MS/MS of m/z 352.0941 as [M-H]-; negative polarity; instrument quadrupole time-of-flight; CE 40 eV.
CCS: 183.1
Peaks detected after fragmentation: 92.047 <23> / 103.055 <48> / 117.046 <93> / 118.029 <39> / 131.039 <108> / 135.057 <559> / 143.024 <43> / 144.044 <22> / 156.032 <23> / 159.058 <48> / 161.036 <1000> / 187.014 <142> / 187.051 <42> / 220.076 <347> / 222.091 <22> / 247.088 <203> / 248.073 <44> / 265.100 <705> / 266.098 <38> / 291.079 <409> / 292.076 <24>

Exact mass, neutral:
353.1012
Which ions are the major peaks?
291.079 C17H11N2O3-, 265.100 C16H13N2O2-, 247.088 C16H11N2O-, 220.076 C15H10NO-, 187.014 C9H3N2O3-, 161.036 C8H5N2O2-, 135.057 C7H7N2O-, 131.039 C8H5NO-
Assign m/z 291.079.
C17H11N2O3-
Which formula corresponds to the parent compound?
C18H15N3O5
In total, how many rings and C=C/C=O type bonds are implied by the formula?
13
What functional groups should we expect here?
lactone; amide; imide; urea; benzene ring
SMILES:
NC(=O)NC(=O)c1cccc(NC(=O)C2Cc3ccccc3C(=O)O2)c1
